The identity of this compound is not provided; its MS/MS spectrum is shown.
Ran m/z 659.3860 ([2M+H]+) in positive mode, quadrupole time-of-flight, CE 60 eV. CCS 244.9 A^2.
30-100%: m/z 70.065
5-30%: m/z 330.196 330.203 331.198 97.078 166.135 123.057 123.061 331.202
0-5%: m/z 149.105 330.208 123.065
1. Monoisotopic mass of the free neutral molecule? 329.1903
2. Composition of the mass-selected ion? C38H49F2N6O2+
3. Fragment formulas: 123.061 C8H8F+; 70.065 C4H8N+
4. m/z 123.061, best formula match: C8H8F+
5. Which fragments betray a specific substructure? 70.065 = pyrrolinium (proline/pyrrolidine immonium)
6. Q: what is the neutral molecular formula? C19H24FN3O
7. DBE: 9
8. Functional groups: amide; benzene ring; pyrrolidine; pyrazole; aryl fluoride
9. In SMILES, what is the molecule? c1cc(F)ccc1C(C)CC(=O)N1CCCC1c1c(C)n[nH]c1C
